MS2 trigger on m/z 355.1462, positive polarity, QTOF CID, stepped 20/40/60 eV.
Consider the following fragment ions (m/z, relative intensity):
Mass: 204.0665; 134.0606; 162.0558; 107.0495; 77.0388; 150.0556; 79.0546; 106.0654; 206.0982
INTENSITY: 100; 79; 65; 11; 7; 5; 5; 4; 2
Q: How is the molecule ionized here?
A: [M+H]+
Q: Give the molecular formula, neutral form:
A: C20H19FN2O3
Q: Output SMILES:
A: O=C(CCN1C(=O)COc2ccccc21)N1CCCc2ccc(F)cc21
